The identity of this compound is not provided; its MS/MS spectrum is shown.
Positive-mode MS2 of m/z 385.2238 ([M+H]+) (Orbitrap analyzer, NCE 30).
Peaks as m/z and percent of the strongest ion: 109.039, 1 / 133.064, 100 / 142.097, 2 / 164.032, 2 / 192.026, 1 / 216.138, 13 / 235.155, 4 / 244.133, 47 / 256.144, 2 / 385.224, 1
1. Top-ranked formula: C21H28N4O3
2. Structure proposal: c1cn(CCOC)nc1NC(=O)C1CCCN(C(=O)c2cc(C)cc(C)c2)C1
